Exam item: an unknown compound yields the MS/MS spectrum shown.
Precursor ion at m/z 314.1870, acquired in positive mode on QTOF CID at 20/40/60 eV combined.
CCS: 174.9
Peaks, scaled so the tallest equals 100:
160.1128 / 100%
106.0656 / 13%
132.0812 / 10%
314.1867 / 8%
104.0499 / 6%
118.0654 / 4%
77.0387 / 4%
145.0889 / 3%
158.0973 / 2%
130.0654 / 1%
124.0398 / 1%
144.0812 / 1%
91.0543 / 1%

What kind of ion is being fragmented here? [M+H]+
Exercise: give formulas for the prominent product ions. 160.1128 C11H14N+; 132.0812 C9H10N+; 106.0656 C7H8N+
Hallmark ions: 77.0387 = phenyl
Assigned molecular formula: C18H23N3O2
Total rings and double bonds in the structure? 9
What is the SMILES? Cc1nc(C(=O)N(C)C2CCN(c3ccccc3)CC2)c(C)o1
Which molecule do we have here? N,2,5-trimethyl-N-(1-phenylpiperidin-4-yl)-1,3-oxazole-4-carboxamide
